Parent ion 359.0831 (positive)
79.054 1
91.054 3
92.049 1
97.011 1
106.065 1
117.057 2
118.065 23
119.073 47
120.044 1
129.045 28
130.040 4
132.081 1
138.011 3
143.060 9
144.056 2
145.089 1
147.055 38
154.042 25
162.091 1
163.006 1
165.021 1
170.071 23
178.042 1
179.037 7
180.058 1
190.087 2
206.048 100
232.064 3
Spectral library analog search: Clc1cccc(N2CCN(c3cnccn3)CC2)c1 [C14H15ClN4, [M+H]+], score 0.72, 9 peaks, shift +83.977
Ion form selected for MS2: [M+H]+
Formulas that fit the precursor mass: C18H16Cl2N4 (+1.7 ppm), C9H14F3N6O4P (-2.2 ppm), C12H21F2N2O2PS2 (+2.3 ppm); 67 CHNOPSFCl formulas within 5 ppm
Molecular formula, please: C18H16Cl2N4
Determine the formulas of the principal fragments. 206.048 C10H9ClN3+, 170.071 C10H8N3+, 154.042 C8H9ClN+, 129.045 C8H5N2+, 119.073 C8H9N+
Which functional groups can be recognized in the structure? aniline nitrogen; benzene ring; piperazine; aryl chloride
Elucidated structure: Clc1ccc(N2CCN(c3nc4ccccc4nc3Cl)CC2)cc1
Exam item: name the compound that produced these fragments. 2-chloro-3-[4-(4-chlorophenyl)-1-piperazinyl]quinoxaline
Instrument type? Orbitrap ID-X
Which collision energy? NCE 60
